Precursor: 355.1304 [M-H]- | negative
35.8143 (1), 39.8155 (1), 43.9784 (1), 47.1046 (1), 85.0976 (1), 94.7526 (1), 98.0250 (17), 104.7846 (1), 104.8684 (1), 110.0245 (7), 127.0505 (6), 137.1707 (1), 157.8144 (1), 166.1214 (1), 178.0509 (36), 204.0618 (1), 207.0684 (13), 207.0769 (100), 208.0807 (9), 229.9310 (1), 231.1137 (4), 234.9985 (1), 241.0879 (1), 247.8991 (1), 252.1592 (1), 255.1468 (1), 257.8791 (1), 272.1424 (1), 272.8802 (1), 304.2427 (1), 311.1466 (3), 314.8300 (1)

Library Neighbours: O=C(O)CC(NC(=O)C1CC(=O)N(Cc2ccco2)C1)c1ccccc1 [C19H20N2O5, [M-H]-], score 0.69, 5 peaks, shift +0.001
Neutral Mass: 356.1372
Formula: C19H20N2O5
Precursor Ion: C19H19N2O5-
Rdbe: 11
Smiles: O=C(NCc1ccc(C(=O)O)o1)C1CC(=O)N(Cc2ccc(C)cc2)C1
Instrument: Bruker timsTOF Pro 2
Collision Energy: 20/40/60 eV combined
Ccs: 191.6
